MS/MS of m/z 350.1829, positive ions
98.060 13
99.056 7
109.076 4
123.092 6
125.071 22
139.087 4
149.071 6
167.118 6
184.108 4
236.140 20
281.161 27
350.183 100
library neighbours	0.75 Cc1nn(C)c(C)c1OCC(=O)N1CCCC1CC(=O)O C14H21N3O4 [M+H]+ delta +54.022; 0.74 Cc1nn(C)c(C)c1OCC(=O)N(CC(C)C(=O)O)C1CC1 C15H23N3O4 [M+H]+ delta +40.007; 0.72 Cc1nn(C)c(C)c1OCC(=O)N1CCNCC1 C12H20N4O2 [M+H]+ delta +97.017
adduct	[M+H]+
candidate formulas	C9H20F5N9 (-1.6 ppm), C16H23N5O4 (+1.8 ppm), C16H23F4N3O (-6.0 ppm), C15H26F2N3O2P (+7.3 ppm); 33 CHNOPSFCl formulas within 10 ppm
formula	C16H23N5O4
fragments	236.140 C12H18N3O2+, 125.071 C6H9N2O+, 123.092 C7H11N2+, 99.056 C4H7N2O+, 98.060 C5H8NO+
groups	amide; alcohol; pyrrolidine; pyrazole
smiles	Cc1nn(C)c(C)c1OCC(=O)N1CC(O)C(Oc2cnn(C)c2)C1
instrument	Bruker timsTOF Pro 2
collision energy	20/40/60 eV combined
ccs	178.3
